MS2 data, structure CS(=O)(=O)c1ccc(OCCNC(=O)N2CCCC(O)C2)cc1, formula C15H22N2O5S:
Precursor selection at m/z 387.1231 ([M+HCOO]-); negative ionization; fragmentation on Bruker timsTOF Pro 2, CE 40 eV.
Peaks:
108.0218/0.06,
155.9883/0.13 = C6H4O3S-,
171.0124/1.00 = C7H7O3S-
